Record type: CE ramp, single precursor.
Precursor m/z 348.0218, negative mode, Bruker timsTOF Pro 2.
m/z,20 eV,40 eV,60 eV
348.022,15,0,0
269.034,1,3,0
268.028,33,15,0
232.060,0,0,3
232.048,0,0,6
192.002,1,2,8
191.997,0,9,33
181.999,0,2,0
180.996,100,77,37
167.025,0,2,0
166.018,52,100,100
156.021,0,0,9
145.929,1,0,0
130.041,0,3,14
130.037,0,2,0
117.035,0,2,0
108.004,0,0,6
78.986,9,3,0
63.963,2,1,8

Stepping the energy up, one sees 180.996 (C8H5O3S-) lose its lead to 166.018 (C7H5ClN3-).
{"adduct": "[M-H]-", "fragments": "268.028 C14H7ClN3O-, 191.997 C8H3ClN3O-, 180.996 C8H5O3S-, 166.018 C7H5ClN3-, 130.041 C7H4N3-", "formula": "C15H12ClN3O3S", "smiles": "CS(=O)(=O)c1ccccc1C(=O)Nc1nc2ccc(Cl)cc2[nH]1"}
